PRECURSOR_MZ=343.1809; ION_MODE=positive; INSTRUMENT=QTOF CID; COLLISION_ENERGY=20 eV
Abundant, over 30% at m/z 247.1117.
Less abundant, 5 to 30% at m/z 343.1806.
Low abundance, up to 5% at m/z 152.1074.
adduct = [M+H]+
candidate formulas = C14H31ClN2O3S (-2.2 ppm), C12H25ClF2N6O (-3.0 ppm), C15H26N4O3S (+3.1 ppm), C22H27ClO (-4.1 ppm), C12H28ClFN6S (-9.5 ppm); 43 CHNOPSFCl formulas within 10 ppm
formula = C15H26N4O3S
precursor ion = C15H27N4O3S+
fragments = 247.1117 C10H19N2O3S+, 152.1074 C9H14NO+
name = N-(3-{2-[(3,5-dimethyl-1H-pyrazol-1-yl)methyl]piperidin-1-yl}-3-oxopropyl)methanesulfonamide
smiles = Cc1cc(C)n(CC2CCCCN2C(=O)CCNS(C)(=O)=O)n1
